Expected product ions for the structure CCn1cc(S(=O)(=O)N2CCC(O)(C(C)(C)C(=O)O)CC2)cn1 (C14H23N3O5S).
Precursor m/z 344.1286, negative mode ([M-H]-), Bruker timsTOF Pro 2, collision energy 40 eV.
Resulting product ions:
[69.0342, 2]  [87.0451, 100]  [95.0613, 9]  [159.0234, 4]  [174.0340, 11]  [255.1175, 2]
[256.0761, 4]  [282.1280, 3]
